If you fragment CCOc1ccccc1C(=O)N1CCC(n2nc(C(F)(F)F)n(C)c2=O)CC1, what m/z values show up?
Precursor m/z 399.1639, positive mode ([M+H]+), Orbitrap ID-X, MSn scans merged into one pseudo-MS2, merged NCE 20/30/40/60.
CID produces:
| m/z | rel. int. |
|---|---|
| 51.023 | 13 |
| 65.038 | 85 |
| 77.038 | 30 |
| 93.070 | 14 |
| 95.049 | 14 |
| 103.054 | 21 |
| 121.028 | 55 |
| 121.039 | 15 |
| 121.064 | 69 |
| 131.049 | 22 |
| 149.059 | 100 |
| 399.164 | 15 |
